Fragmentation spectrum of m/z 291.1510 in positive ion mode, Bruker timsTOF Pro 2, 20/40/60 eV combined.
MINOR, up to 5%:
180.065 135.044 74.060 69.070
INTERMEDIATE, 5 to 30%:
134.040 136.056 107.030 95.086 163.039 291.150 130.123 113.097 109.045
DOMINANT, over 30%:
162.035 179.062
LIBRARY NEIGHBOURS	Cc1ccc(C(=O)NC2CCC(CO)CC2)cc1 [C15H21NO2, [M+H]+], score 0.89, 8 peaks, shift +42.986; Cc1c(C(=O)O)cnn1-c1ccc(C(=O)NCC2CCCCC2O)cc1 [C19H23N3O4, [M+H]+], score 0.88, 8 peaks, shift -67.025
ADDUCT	[M+H]+
FORMULA	C16H19FN2O2
FRAGMENTS	179.062 C9H8FN2O+, 162.035 C9H5FNO+, 136.056 C8H7FN+, 134.040 C8H5FN+, 95.086 C7H11+
DIAGNOSTIC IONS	109.045 = fluorobenzyl
SMILES	CC1(C)CC(NC(=O)c2c[nH]c3cc(F)ccc23)CCO1
